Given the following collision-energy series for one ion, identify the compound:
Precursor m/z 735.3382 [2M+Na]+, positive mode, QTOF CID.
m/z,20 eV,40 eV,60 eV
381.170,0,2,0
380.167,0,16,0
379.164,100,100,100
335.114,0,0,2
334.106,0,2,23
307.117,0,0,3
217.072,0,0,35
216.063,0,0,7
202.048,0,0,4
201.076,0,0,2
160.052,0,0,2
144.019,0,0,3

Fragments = 334.106 C18H17NNaO4+
Formula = C20H24N2O4
Smiles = CCc1ccc(NC(=O)COc2c(OC)cccc2C(=O)N(C)C)cc1
